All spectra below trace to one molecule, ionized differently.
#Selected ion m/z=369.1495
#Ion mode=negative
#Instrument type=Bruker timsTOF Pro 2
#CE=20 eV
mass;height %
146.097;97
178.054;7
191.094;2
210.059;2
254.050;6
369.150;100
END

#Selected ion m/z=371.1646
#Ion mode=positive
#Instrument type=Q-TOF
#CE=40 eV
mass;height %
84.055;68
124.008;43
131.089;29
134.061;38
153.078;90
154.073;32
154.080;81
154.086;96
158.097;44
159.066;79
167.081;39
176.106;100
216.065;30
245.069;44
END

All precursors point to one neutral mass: 370.1568 from 369.1495 as [M-H]-; 370.1573 from 371.1646 as [M+H]+.
1. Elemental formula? C17H26N2O5S
2. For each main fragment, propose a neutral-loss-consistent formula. from the [M-H]- precursor, 254.050 C11H12NO4S-; 178.054 C6H12NO3S-; 146.097 C10H12N-
3. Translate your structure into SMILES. CCC(Cc1ccc(NS(=O)(=O)N2CCC(OC)CC2)cc1)C(=O)O
